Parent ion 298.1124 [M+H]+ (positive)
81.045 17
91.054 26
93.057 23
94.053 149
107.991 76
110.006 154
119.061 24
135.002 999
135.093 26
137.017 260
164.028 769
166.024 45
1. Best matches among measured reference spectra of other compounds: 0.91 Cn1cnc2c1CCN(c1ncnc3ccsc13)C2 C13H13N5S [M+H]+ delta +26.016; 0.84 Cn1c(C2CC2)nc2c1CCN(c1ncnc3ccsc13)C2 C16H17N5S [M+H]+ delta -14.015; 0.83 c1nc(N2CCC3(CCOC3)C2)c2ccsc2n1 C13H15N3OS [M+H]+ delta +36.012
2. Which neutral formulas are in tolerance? C15H15N5S (+1.0 ppm), C7H16F5N5S (+1.6 ppm), C12H21F2NOS2 (+6.3 ppm), C9H20ClN5O2S (+8.4 ppm), C15H12FN5O (+8.5 ppm); 32 CHNOPSFCl formulas within 10 ppm
3. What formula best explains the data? C15H15N5S
4. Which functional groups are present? thiophene, imidazole, pyrimidine
5. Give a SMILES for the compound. s1ccc2ncnc(N3CCc4c(ncn4C4CC4)C3)c12
6. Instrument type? Bruker timsTOF Pro 2
7. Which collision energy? 60 eV
8. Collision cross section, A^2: 168.6
